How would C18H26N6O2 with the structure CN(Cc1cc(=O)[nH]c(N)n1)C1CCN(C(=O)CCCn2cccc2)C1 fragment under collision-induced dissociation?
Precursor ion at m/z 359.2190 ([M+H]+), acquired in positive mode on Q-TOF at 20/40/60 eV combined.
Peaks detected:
mz = [96.0448, 109.0765, 110.0840, 118.0657, 136.0765, 138.0921, 155.0930, 179.0940, 207.1251, 224.1510, 264.1465, 292.1780, 359.2203]
intensity = [4, 4, 6, 2, 14, 10, 4, 11, 6, 5, 7, 19, 100]
ion = ["C5H6NO+", "C6H9N2+", "C6H10N2+", "C8H8N+", "C8H10NO+", "C8H12NO+", "C6H11N4O+", "C8H11N4O+", "C10H15N4O+", "C10H18N5O+", "C12H18N5O2+", "C14H22N5O2+", "C18H27N6O2+"]
CCS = 179.6
